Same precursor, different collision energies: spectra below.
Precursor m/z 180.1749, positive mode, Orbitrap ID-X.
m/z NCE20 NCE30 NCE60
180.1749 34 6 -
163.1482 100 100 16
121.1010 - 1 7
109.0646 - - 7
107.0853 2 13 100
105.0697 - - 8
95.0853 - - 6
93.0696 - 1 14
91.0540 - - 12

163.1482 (C12H19+) is most intense at low collision energy but is overtaken by 107.0853 (C8H11+) at high collision energy.
{"adduct": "[M+H]+", "formula": "C12H21N", "smiles": "C12(C)CC3CC(C)(C1)CC(N)(C3)C2", "name": "Memantine"}
